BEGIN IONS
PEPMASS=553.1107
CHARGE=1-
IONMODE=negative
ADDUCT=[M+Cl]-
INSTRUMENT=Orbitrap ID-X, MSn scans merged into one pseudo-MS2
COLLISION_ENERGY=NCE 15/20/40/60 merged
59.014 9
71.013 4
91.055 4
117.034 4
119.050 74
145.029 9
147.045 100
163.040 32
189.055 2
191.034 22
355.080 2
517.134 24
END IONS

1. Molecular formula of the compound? C25H26O12
2. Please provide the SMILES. O=C(C=Cc1ccc(O)cc1)OCC1=CC2OC(=O)C3=COC(OC4OC(CO)C(O)C(O)C4O)C1C32
3. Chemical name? 10-O-Coumaroyl-10-O-deacetylasperuloside
4. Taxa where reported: Daphniphyllum himalense, Daphniphyllum himalaense and others
